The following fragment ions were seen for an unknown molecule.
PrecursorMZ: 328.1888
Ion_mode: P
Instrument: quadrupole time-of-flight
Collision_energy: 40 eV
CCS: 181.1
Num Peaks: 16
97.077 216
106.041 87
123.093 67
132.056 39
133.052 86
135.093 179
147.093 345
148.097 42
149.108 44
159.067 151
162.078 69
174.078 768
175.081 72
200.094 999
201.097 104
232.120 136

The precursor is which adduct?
[M+H]+
Best-fit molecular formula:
C16H21N7O
Translate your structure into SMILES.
COC1CC(c2nc(C)c(C)[nH]2)N(c2cc3nncn3c(C)n2)C1
